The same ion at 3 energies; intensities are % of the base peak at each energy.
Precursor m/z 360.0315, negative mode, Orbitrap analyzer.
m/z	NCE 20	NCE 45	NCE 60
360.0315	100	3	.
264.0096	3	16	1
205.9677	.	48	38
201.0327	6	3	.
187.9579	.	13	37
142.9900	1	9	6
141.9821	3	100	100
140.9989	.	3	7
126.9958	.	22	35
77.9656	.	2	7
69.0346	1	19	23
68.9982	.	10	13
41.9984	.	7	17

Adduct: [M-H]-
Formula: C14H16ClNO6S
Smiles: O1C=C(C(=O)NS(=O)(=O)c2cc(Cl)ccc2OCCOC)CC1
